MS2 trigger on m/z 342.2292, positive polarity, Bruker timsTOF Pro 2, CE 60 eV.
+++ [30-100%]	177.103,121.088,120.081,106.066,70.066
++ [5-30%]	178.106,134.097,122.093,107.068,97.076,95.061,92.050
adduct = [M+H]+
formula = C19H27N5O
smiles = Cn1nccc1CC1CCCN1C(=O)NCC(C)(C)c1cccnc1
name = (2S)-2-[(1-methyl-1H-pyrazol-5-yl)methyl]-N-[2-methyl-2-(pyridin-3-yl)propyl]pyrrolidine-1-carboxamide
